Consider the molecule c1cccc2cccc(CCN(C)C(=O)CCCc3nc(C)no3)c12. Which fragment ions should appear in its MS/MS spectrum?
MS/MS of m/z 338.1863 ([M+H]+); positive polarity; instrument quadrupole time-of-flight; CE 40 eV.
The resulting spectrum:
186.129 = 2
155.086 = 100
154.076 = 8
153.068 = 39
129.071 = 3
125.072 = 13
97.077 = 3
83.025 = 2
CCS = 174.4
